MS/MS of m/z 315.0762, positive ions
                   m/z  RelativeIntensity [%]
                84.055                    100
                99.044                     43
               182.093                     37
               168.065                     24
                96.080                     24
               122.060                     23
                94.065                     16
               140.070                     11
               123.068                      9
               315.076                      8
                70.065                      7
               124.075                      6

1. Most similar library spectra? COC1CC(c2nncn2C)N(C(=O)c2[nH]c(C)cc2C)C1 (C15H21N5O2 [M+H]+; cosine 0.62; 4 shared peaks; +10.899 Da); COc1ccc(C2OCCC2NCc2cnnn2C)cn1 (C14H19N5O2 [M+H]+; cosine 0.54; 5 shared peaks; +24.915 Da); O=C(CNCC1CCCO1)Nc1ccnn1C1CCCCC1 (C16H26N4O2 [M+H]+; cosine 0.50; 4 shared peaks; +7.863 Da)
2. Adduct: [M]+
3. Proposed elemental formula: C11H15N4O5S+
4. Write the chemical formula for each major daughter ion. 182.093 C8H12N3O2+; 168.065 C8H10NO3+; 122.060 C7H8NO+; 99.044 C5H7O2+; 84.055 C3H6N3+
5. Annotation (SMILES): O=S1(=O)C2CC(=O)N2C(C(=O)O)C1(C)Cn1cc[n+](C)n1
6. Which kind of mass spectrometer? Orbitrap ID-X
7. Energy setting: NCE 30
